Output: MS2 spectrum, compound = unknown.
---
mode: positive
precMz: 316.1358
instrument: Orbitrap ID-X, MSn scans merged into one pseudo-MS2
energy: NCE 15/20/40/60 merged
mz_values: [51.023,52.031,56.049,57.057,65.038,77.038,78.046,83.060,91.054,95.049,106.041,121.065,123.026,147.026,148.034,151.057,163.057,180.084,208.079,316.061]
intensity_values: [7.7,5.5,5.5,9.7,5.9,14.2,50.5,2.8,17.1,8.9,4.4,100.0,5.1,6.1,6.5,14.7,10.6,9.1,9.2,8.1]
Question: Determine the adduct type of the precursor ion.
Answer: [M+H]+
Question: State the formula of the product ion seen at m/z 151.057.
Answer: C9H11S+
Question: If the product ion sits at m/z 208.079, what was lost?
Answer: C7H8O
Question: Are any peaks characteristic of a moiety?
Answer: 121.065 = methoxybenzyl, 91.054 = benzyl/tropylium, 77.038 = phenyl
Question: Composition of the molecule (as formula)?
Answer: C18H21NO2S
Question: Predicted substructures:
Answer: amide; methoxy; thioether; benzene ring
Question: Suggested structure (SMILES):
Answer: COc1ccc(CNC(=O)C(C)Sc2ccc(C)cc2)cc1
